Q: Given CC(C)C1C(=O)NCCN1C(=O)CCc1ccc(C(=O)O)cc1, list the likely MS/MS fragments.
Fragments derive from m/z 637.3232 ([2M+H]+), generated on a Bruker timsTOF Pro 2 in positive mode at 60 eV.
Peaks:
131.0497 18%
220.0978 63%
291.1711 9%
301.1555 100%
319.1662 8%
Ion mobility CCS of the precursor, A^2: 238.3
